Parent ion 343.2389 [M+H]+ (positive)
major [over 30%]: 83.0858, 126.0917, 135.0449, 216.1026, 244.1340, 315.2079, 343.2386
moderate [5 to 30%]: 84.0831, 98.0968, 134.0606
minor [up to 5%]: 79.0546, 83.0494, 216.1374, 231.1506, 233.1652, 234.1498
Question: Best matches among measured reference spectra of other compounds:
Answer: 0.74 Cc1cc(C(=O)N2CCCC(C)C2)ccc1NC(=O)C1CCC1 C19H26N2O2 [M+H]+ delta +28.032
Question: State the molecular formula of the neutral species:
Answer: C21H30N2O2
Question: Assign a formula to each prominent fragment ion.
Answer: 315.2079 C19H27N2O2+, 244.1340 C15H18NO2+, 233.1652 C14H21N2O+, 216.1026 C13H14NO2+, 134.0606 C8H8NO+, 126.0917 C7H12NO+, 98.0968 C6H12N+, 83.0858 C6H11+
Question: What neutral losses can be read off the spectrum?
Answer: C2H4 (ethylene) to 315.2079
Question: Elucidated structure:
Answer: CCC1(C(=O)Nc2ccc(C(=O)N3CCCC(C)C3)cc2C)CCC1
Question: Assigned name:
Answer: 1-ethyl-N-[2-methyl-4-(3-methylpiperidine-1-carbonyl)phenyl]cyclobutane-1-carboxamide
Question: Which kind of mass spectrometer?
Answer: Bruker timsTOF Pro 2
Question: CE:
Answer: 40 eV
Question: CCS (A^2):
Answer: 195.0
